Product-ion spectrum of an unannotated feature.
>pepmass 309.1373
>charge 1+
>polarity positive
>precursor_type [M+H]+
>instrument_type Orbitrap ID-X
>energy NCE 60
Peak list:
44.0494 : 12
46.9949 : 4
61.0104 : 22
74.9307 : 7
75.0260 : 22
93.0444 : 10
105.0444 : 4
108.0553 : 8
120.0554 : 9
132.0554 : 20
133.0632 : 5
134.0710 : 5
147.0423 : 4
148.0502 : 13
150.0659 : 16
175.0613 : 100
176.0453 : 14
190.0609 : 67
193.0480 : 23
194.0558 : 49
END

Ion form [M+H]+; neutral M computed as 309.1373 - 1.0073 = 308.1300.
Q: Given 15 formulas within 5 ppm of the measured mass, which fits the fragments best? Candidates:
C9H21ClN8S +0.6 ppm, 43%
C9H20F4N4OS +2.0 ppm, 15%
C13H24O6S +2.2 ppm, 11%
C14H20N4O2S -2.2 ppm, 81%
C12H14F2N8 -3.0 ppm, 18%
Since C14H20N4O2S explains more fragment intensity than any rival, it was chosen (-2.2 ppm, RDBE 7).
Formulas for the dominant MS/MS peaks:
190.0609 C9H8N3O2+, loss of C5H13NS
176.0453 C8H6N3O2+, loss of C6H15NS
175.0613 C8H7N4O+, loss of C6H14OS
150.0659 C7H8N3O+, loss of C7H13NOS
148.0502 C7H6N3O+, loss of C7H15NOS
132.0554 C7H6N3+, loss of C7H15NO2S
75.0260 C3H7S+, loss of C11H14N4O2
61.0104 C2H5S+, loss of C12H16N4O2
44.0494 C2H6N+, loss of C12H15N3O2S
Each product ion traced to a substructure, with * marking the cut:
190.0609 *C(=O)c1cnc2c(cnn2C)c1OC
175.0613 *NC(=O)c1cnc2c(cnn2C)c1*
132.0554 *c1cnc2c(cnn2C)c1*
75.0260 *SC(C)C
Spectrum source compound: COc1c(C(=O)NCCSC(C)C)cnc2c1cnn2C, C14H20N4O2S.
